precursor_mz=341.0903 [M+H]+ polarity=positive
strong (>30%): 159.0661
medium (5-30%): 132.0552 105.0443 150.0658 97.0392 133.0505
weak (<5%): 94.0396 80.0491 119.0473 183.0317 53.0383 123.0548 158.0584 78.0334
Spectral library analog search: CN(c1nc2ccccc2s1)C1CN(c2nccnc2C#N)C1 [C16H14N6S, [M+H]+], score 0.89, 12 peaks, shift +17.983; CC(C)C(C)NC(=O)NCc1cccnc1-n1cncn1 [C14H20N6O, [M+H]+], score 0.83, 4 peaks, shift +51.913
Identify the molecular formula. C16H13ClN6O
Fragment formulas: 159.0661 C8H7N4+, 133.0505 C6H5N4+, 132.0552 C7H6N3+, 105.0443 C6H5N2+, 94.0396 C4H4N3+
Sum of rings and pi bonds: 13
Present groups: nitrile; benzene ring; aryl chloride
What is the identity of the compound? 3-{3-[(5-chloro-1,3-benzoxazol-2-yl)(methyl)amino]azetidin-1-yl}pyrazine-2-carbonitrile
Give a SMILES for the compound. c1(N2CC(N(C)c3nc4cc(Cl)ccc4o3)C2)nccnc1C#N
Instrument: Orbitrap ID-X
Energy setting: NCE 60
